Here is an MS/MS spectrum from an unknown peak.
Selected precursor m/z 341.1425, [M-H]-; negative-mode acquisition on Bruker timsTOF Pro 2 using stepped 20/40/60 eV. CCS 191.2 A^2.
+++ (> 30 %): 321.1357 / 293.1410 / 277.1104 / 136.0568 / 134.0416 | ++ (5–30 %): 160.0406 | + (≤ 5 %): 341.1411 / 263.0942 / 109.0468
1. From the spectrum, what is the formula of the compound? C18H19FN4O2
2. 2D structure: c12cccc(F)c1N(C(=O)C(=O)Nc1cnc(C(C)(C)C)nc1)CC2
3. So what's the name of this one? N-(2-tert-butylpyrimidin-5-yl)-2-(7-fluoro-2,3-dihydro-1H-indol-1-yl)-2-oxoacetamide
